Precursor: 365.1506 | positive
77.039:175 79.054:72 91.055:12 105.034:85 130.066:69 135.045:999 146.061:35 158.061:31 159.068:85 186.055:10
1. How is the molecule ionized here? [M+H]+
2. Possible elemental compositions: C12H22FN6O4P (+2.5 ppm), C21H20N2O4 (+2.8 ppm), C17H26ClFO5 (-5.4 ppm), C20H23F2O2P (+8.1 ppm); 94 CHNOPSFCl formulas within 10 ppm
3. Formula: C21H20N2O4
4. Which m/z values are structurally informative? 135.045 = methylenedioxybenzyl or methoxybenzoyl, 77.039 = phenyl
5. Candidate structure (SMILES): CCN(Cc1ccc2c(c1)OCO2)C(=O)Cn1ccc(=O)c2ccccc21
6. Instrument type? Bruker timsTOF Pro 2
7. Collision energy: 60 eV
8. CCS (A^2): 185.2
